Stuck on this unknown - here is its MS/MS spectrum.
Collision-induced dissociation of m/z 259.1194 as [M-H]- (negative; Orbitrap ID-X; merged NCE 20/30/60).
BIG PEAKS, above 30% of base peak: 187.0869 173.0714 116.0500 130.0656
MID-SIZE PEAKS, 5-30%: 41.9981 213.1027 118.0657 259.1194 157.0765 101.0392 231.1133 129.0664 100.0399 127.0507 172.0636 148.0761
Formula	C13H16N4O2
Groups	amide; alcohol; benzene ring
Smiles	CC(O)CNC(=O)Cn1cc(-c2ccccc2)nn1
